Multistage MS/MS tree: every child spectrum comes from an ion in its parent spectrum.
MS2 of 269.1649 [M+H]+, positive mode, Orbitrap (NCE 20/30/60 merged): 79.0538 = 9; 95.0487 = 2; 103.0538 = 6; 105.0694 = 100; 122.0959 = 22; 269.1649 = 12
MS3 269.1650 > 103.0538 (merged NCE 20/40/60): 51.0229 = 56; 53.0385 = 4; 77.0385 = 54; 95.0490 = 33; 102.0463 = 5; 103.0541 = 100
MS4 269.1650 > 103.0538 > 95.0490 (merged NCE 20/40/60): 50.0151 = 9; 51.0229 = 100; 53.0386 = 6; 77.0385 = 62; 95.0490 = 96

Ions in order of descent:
C17H21N2O+ -(C9H14N2O)-> C8H7+
{"formula": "C17H20N2O", "class": "Benzenoids / Benzene and substituted derivatives", "smiles": "O=C(NCCc1ccccc1)NCCc1ccccc1", "name": "1,3-Diphenethylurea"}
